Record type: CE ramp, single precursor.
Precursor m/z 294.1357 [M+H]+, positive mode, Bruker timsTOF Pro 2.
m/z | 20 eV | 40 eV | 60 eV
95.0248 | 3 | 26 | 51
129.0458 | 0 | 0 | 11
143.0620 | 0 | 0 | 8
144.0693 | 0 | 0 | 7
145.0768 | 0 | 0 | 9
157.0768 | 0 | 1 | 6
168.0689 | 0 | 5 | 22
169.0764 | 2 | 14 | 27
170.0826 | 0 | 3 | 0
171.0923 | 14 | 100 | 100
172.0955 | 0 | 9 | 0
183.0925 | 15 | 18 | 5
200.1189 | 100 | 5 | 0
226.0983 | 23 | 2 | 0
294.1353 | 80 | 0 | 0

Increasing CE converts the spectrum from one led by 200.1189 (C12H14N3+) to one led by 171.0923 (C11H11N2+).
Question: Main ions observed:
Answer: 226.0983 C13H12N3O+, 200.1189 C12H14N3+, 183.0925 C12H11N2+, 171.0923 C11H11N2+, 169.0764 C11H9N2+, 168.0689 C11H8N2+, 129.0458 C8H5N2+, 95.0248 C4H3N2O+
Question: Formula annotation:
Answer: C16H15N5O
Question: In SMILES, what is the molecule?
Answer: O=C(c1cn[nH]c1)N1CCC(c2ccc3cccnc3n2)C1
Question: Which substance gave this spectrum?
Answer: 2-[1-(1H-pyrazole-4-carbonyl)pyrrolidin-3-yl]-1,8-naphthyridine
